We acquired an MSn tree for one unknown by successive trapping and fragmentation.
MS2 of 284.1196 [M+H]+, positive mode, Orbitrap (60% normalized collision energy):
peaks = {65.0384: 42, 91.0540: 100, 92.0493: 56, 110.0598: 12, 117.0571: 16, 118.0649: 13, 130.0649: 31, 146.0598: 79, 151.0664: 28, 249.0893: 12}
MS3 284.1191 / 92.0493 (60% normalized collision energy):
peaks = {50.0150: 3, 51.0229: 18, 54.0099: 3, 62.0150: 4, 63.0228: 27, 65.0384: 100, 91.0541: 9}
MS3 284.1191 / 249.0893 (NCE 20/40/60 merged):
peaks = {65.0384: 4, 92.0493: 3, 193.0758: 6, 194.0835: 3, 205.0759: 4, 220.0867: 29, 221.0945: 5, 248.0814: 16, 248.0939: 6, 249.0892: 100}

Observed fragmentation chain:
C16H15FN3O+, minus CH4F gives C15H11N3O+
{"formula": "C16H14FN3O", "smiles": "Nc1ccc2nc(CF)n(-c3ccccc3C)c(=O)c2c1", "name": "afloqualone"}
